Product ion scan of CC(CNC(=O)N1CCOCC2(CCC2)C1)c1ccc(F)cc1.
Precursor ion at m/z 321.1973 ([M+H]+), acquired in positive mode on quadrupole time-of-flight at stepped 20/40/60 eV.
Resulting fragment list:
79.056:6 81.071:14 109.046:10 142.123:100 321.199:5
CCS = 172.4
